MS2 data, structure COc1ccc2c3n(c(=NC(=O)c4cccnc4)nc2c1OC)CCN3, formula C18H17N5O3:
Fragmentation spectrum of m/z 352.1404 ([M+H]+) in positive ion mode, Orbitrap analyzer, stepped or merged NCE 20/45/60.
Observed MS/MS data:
| m/z | rel. int. | ion |
|---|---|---|
| 78.0336 | 39 | C5H4N+ |
| 80.0493 | 17 | C5H6N+ |
| 96.0442 | 21 |  |
| 106.0285 | 100 | C6H4NO+ |
| 204.0770 | 9 | C10H10N3O2+ |
| 229.0724 | 9 | C11H9N4O2+ |
| 231.0879 | 25 | C11H11N4O2+ |
| 232.0720 | 18 | C11H10N3O3+ |
| 241.0724 | 10 | C12H9N4O2+ |
| 273.0985 | 14 | C13H13N4O3+ |
| 336.1092 | 14 | C17H14N5O3+ |
| 352.1400 | 86 | C18H18N5O3+ |
